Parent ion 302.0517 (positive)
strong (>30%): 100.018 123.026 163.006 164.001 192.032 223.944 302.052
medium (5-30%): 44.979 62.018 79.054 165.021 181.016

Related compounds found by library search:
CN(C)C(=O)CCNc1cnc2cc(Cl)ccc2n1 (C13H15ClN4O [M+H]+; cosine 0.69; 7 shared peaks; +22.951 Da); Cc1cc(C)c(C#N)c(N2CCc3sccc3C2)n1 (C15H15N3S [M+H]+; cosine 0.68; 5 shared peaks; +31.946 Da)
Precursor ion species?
[M+H]+
What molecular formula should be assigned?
C15H12ClN3S
Elemental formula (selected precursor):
C15H13ClN3S+
For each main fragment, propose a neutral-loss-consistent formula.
192.032 C9H7ClN3+; 163.006 C8H4ClN2+; 123.026 C7H7S+
Report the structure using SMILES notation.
Clc1ccc2nc(N3CCc4sccc4C3)cnc2c1
Instrument:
Orbitrap ID-X, MSn scans merged into one pseudo-MS2
CE:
merged NCE 20/30/40/60
